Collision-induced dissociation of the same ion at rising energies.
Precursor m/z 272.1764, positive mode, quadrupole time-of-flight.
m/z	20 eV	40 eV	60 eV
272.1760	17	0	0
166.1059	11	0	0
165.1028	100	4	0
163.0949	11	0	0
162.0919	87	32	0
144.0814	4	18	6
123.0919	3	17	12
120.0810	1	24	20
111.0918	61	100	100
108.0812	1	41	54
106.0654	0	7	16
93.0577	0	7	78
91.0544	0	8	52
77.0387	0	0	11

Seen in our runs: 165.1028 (C9H13N2O+) tops the low-energy scan, 111.0918 (C6H11N2+) tops the high-energy scan.
{"adduct": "[M+H]+", "fragments": "165.1028 C9H13N2O+; 162.0919 C10H12NO+; 144.0814 C10H10N+; 123.0919 C7H11N2+; 120.0810 C8H10N+; 111.0918 C6H11N2+; 108.0812 C7H10N+; 106.0654 C7H8N+", "formula": "C16H21N3O", "smiles": "Cc1ccc(NC(=O)CCn2nc(C)c(C)c2C)cc1"}
